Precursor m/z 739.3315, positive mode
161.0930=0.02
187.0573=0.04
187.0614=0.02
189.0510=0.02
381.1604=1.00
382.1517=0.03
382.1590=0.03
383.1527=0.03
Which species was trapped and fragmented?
[2M+Na]+
What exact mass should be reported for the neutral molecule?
358.1715
Identify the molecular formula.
C20H26N2O2S
Q: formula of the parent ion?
C40H52N4NaO4S2+
Predicted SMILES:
Cc1ccc(C(NC(=O)CN2CCOCC2(C)C)c2cccs2)cc1
Instrument:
Bruker timsTOF Pro 2
Energy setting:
60 eV
Collision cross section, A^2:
283.5
